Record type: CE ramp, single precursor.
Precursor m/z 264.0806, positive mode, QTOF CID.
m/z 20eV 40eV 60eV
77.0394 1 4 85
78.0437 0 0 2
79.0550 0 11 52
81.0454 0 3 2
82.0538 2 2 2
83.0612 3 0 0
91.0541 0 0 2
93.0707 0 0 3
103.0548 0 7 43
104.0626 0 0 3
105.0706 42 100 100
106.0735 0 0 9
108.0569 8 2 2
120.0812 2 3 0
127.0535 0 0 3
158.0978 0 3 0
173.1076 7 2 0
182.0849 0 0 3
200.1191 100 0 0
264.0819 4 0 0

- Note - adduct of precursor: [M+H]+
- Annotate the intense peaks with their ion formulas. 105.0706 C8H9+, 103.0548 C8H7+, 79.0550 C6H7+, 77.0394 C6H5+
- Formula: C12H13N3O2S
- Assigned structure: Cc1cccc(CS(=O)(=O)Nc2cnccn2)c1
